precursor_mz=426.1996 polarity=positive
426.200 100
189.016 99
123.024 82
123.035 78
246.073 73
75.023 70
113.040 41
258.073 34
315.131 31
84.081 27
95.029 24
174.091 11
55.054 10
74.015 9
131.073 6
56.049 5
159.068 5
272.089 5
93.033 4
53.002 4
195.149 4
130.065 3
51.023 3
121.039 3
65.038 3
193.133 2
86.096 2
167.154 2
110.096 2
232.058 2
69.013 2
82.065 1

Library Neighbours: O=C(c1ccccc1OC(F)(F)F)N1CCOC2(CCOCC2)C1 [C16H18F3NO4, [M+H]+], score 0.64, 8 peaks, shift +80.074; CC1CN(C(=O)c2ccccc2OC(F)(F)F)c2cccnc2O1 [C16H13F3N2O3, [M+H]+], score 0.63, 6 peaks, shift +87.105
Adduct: [M+H]+
Neutral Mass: 425.1926
Candidate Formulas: C11H24F5N9O3 (+0.2 ppm), C21H26F3N3O3 (-0.7 ppm), C18H33ClF5NS (-4.5 ppm); 59 CHNOPSFCl formulas within 5 ppm
Formula: C21H26F3N3O3
Smiles: O=C(c1ccccc1OC(F)(F)F)N1CCCN(C2CCN(CC3CC3)C2=O)CC1
Name: 1-(CYCLOPROPYLMETHYL)-3-{4-[2-(TRIFLUOROMETHOXY)BENZOYL]-1,4-DIAZEPAN-1-YL}PYRROLIDIN-2-ONE
Instrument: Orbitrap ID-X, MSn scans merged into one pseudo-MS2
Collision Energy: merged NCE 20/40/45/60
